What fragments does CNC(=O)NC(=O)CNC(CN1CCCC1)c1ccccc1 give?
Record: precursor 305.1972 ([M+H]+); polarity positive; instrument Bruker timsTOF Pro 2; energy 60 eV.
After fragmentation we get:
105.0704 999 C8H9+
91.0547 618 C7H7+
174.1282 570 C12H16N+
117.0578 444 C8H7N+
130.0660 440 C9H8N+
103.0547 332 C8H7+
132.0814 314 C9H10N+
170.0974 240 C12H12N+
172.1134 218 C12H14N+
115.0545 204 C9H7+
77.0388 172 C6H5+
79.0546 170 C6H7+
CCS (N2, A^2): 177.1
